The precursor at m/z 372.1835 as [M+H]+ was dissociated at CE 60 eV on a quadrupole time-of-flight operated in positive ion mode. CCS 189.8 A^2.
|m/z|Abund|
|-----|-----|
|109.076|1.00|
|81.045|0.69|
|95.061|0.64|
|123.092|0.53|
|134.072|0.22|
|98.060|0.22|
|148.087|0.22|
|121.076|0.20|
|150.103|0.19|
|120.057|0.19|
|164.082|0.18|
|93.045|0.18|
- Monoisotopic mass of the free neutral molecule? 371.1758
- Formula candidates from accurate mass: C20H26N3O2P (-0.1 ppm), C16H31F2NO2S2 (-0.5 ppm), C19H22FN5O2 (+1.3 ppm), C11H27ClFN9S (-5.5 ppm), C21H25NO5 (+7.9 ppm); 55 CHNOPSFCl formulas within 10 ppm
- Composition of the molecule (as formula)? C19H22FN5O2
- Interpreted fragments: 109.076 C6H9N2+, 95.061 C5H7N2+, 81.045 C4H5N2+
- Putative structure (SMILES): CCn1cc(C2CN(Cc3nc(-c4ccc(F)c(C)c4)no3)CCO2)cn1
- What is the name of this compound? 2-(1-ethyl-1H-pyrazol-4-yl)-4-{[3-(4-fluoro-3-methylphenyl)-1,2,4-oxadiazol-5-yl]methyl}morpholine
